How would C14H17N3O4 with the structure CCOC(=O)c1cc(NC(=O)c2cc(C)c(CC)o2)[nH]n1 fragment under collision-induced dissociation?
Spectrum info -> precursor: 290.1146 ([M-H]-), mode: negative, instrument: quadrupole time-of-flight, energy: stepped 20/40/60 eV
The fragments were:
s (30-100%): 108.0207, 180.0412, 290.1145 | m (5-30%): 152.0102 | w (0-5%): 65.0150, 109.0662, 177.0666, 218.0926
CCS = 179.7
